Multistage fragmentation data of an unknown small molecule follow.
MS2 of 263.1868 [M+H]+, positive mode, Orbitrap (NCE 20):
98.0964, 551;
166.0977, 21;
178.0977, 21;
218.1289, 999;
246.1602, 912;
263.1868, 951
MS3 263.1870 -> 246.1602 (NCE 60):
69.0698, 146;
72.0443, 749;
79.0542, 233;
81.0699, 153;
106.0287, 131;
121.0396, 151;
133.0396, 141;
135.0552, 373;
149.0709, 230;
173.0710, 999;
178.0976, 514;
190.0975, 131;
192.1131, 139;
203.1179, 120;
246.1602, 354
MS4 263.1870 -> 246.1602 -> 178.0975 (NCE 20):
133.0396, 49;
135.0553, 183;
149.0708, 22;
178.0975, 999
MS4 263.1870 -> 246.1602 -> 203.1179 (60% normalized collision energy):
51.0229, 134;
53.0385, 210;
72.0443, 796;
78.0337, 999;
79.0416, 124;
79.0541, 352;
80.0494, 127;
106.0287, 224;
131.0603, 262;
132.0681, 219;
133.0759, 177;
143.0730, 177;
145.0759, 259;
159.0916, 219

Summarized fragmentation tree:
C14H23N4O+ -(H3N)-> C14H20N3O+ -(C5H8)-> C9H12N3O+
C14H23N4O+ -(H3N)-> C14H20N3O+ -(C2H5N)-> C12H15N2O+
{"formula": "C14H22N4O", "name": "6-[3-(2-aminoethyl)pyrrolidin-1-yl]-N,N-dimethylpyridine-3-carboxamide", "smiles": "CN(C)C(=O)c1ccc(N2CCC(CCN)C2)nc1"}
